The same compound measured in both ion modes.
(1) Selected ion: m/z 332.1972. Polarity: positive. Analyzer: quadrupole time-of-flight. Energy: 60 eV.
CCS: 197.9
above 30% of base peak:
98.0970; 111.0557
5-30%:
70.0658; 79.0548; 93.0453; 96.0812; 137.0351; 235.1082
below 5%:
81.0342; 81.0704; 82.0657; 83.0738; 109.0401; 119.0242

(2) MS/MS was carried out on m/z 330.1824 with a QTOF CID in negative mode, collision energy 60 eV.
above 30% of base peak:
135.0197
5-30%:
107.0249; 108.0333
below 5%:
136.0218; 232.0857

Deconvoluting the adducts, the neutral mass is 331.1899 from 332.1972 as [M+H]+, 331.1897 from 330.1824 as [M-H]-.
Which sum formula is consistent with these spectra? C18H25N3O3. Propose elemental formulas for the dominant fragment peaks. from the [M+H]+ precursor, 235.1082 C12H15N2O3+; 137.0351 C6H5N2O2+; 111.0557 C5H7N2O+; 98.0970 C6H12N+; 70.0658 C4H8N+. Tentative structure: CN1CCC(Oc2ccc(NC(=O)C3CC4CCC3O4)cn2)CC1.
